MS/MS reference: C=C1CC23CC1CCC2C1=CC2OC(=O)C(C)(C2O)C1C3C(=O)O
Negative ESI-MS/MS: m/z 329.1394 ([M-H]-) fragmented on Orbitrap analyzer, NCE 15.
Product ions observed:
267.1375 (100, C18H19O2-), 223.1483 (68, C17H19-), 237.1275 (54, C17H17O-), 329.1369 (50, C19H21O5-), 221.1326 (42, C17H17-), 257.1531 (5, C17H21O2-), 255.1375 (4, C17H19O2-), 253.1223 (3, C17H17O2-)
